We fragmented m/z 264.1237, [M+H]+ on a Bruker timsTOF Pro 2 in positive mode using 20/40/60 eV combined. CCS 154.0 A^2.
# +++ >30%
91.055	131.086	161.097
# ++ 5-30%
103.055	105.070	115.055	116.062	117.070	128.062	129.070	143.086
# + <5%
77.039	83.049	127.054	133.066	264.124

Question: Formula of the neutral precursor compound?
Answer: C14H17NO4
Question: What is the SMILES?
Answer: O=C(O)CNC(=O)C1(c2ccccc2)CCOCC1
